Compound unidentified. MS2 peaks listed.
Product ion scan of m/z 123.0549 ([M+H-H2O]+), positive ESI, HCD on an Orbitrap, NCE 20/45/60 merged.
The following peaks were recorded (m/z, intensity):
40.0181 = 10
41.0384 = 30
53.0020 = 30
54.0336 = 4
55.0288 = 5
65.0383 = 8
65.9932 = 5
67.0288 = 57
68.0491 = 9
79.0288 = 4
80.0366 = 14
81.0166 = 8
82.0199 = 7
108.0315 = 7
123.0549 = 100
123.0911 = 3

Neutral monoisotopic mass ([M+H-H2O]+): 123.0549 + 17.0033 = 140.0582 Da
There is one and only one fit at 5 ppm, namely C6H8N2O2 (error -2.8 ppm, RDBE 4).
Fragment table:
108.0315 C5H4N2O+, loss of a methyl radical (CH3)
80.0366 C4H4N2+, loss of C2H3O
79.0288 C4H3N2+, loss of C2H4O
67.0288 C3H3N2+, loss of C3H4O
Substructure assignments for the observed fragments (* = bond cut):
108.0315 *Cc1cc(C(*)=O)n[nH]1
80.0366 *Cc1cc(*)n[nH]1
79.0288 *Cc1cc(*)n[nH]1
67.0288 *c1cc(*)[nH]n1
The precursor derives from 5-ethyl-1H-pyrazole-3-carboxylic Acid (C6H8N2O2), SMILES CCc1cc(C(=O)O)n[nH]1.
